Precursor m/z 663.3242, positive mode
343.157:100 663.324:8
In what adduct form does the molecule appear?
[2M+Na]+
Elemental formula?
C16H24N4OS
Instrument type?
Bruker timsTOF Pro 2
Collision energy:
20 eV
CCS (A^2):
270.0
